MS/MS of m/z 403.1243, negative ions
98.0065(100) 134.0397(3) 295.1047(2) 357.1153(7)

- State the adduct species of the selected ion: [M+HCOO]-
- Top-ranked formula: C18H19FN4OS
- Major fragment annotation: 98.0065 C4H4NS-
- Tentative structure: CC(=O)NC1(c2nc(C)cs2)CCN(Cc2ccc(F)c(C#N)c2)C1
- Instrument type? Bruker timsTOF Pro 2
- Energy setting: 40 eV
- CCS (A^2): 196.7
